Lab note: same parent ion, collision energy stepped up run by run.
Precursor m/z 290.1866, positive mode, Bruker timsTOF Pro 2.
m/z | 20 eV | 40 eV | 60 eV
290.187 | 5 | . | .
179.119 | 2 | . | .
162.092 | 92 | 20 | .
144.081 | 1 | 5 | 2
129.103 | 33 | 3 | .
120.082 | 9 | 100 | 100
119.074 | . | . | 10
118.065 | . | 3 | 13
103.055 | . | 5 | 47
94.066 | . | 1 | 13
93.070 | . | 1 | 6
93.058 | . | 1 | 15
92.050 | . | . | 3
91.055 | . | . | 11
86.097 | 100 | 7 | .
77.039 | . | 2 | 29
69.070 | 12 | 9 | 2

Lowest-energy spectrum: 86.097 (C5H12N+) on top. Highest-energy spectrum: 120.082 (C8H10N+) on top.
Adduct: [M+H]+
Formula: C16H23N3O2
Smiles: CC(=O)Nc1cccc(C(C)NC(=O)NCC2CCC2)c1
